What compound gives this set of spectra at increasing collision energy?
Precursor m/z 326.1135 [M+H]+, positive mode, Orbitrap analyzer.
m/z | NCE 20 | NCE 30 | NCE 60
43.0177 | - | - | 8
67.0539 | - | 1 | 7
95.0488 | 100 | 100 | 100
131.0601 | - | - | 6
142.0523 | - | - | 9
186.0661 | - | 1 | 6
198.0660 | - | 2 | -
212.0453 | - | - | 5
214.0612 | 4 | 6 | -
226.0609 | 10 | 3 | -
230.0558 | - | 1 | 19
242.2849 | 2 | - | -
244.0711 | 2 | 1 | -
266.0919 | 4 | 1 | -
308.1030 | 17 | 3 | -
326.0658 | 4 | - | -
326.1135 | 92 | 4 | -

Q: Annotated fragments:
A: 308.1030 C17H14N3O3+; 230.0558 C11H8N3O3+; 226.0609 C12H8N3O2+; 95.0488 C6H7O+
Q: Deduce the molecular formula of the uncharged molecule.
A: C17H15N3O4
Q: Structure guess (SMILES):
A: Cc1ccc(CC(=O)Nc2cccc(-n3ccc(C(=O)O)n3)c2)o1
